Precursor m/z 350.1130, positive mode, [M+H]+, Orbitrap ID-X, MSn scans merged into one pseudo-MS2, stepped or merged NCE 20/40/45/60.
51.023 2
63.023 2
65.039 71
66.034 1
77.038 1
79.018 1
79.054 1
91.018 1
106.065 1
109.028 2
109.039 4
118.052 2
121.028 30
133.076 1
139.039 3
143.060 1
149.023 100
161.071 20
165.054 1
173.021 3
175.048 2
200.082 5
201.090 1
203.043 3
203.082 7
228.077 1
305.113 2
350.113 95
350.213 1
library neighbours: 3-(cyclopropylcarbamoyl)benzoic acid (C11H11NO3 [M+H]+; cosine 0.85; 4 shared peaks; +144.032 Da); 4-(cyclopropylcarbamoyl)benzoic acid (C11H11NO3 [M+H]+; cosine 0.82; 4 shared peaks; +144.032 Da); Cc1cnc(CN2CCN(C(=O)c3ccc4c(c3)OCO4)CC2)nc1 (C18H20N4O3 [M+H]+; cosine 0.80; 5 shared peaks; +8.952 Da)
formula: C19H15N3O4
fragments: 200.082 C11H10N3O+; 149.023 C8H5O3+; 121.028 C7H5O2+; 109.039 C5H5N2O+; 65.039 C5H5+
smiles: Cn1nc(-c2ccc(NC(=O)c3ccc4c(c3)OCO4)cc2)ccc1=O
